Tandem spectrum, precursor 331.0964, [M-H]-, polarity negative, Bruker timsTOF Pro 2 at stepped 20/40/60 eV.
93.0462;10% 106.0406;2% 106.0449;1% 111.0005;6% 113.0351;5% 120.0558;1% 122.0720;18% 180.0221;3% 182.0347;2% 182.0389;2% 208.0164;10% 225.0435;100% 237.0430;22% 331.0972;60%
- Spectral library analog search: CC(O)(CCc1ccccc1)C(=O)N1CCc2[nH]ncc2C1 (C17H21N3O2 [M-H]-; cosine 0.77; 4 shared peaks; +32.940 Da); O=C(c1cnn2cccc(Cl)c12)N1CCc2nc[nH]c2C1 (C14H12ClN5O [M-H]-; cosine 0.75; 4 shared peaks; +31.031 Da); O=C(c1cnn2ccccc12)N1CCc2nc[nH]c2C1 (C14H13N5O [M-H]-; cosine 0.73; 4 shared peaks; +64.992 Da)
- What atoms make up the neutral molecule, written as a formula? C16H17ClN4O2
- Putative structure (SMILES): CC(NC(=O)c1ccc(Cl)cc1)C(=O)N1CCc2[nH]ncc2C1
